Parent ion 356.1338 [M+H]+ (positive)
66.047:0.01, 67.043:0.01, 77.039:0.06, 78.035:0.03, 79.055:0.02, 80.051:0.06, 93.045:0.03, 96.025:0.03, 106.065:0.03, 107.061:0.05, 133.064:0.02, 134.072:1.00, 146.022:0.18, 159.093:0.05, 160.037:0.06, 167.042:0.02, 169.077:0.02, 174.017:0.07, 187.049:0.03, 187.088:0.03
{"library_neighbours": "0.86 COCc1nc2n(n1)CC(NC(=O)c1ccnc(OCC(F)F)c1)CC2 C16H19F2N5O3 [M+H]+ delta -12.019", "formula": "C15H16F3N5O2", "fragments": "174.017 C7H3F3NO+, 146.022 C6H3F3N+, 134.072 C7H8N3+, 93.045 C5H5N2+", "smiles": "COCc1nc2n(n1)CC(NC(=O)c1cccnc1C(F)(F)F)CC2", "instrument": "Bruker timsTOF Pro 2", "collision_energy": "60 eV", "ccs": "175.3"}
